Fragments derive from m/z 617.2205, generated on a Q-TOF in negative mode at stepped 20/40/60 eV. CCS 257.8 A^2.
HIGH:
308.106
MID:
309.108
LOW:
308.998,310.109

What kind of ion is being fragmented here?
[2M-H]-
Give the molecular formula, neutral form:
C16H20ClNO3
Main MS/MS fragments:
308.106 C16H19ClNO3-
